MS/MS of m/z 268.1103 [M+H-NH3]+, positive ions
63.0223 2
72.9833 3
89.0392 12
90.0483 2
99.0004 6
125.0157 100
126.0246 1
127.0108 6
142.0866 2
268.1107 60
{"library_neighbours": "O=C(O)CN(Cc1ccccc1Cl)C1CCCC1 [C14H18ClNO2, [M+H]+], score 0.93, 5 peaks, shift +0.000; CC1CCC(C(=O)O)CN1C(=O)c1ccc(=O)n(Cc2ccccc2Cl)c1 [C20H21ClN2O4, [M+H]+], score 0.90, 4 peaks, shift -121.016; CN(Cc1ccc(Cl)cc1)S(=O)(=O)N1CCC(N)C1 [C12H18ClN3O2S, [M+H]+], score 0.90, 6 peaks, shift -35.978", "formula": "C14H21ClN2O2", "smiles": "C(CN)(CO)CC(=O)N(CC)Cc1ccccc1Cl", "name": "4-amino-N-[(2-chlorophenyl)methyl]-N-ethyl-3-(hydroxymethyl)butanamide", "instrument": "Bruker timsTOF Pro 2", "collision_energy": "20/40/60 eV combined", "ccs": "155.2"}
